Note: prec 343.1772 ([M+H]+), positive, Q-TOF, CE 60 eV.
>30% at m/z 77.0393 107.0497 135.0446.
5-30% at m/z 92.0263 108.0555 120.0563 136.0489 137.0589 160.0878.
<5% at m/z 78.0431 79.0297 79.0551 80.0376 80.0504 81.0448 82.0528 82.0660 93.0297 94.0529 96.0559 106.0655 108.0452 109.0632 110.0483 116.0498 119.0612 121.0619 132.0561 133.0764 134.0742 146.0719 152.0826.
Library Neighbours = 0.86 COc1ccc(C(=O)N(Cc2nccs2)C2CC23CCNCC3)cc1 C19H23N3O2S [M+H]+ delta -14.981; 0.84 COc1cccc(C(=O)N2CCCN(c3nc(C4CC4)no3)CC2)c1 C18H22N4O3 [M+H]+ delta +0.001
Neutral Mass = 342.1692
Formula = C18H22N4O3
Precursor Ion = C18H23N4O3+
Fragments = 137.0589 C8H9O2+, 135.0446 C8H7O2+, 120.0563 C6H6N3+, 107.0497 C7H7O+, 77.0393 C6H5+
Smiles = COc1ccc(C(=O)NCC2CC(OC)CN2c2ccncn2)cc1
